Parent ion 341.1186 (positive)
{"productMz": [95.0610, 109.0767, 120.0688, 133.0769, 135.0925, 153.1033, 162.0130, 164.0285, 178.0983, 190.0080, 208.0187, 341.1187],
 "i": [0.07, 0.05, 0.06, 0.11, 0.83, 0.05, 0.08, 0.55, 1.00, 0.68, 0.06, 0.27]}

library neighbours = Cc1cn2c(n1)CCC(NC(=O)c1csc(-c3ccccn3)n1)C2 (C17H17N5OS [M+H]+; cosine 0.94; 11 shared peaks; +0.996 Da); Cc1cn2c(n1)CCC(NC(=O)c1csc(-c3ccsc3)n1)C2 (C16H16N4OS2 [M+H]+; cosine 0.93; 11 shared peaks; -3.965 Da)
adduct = [M+H]+
formula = C16H16N6OS
smiles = n1c(C)cn2c1CCC(NC(=O)c1csc(-c3ncccn3)n1)C2
instrument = Bruker timsTOF Pro 2
collision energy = 40 eV
ccs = 184.1
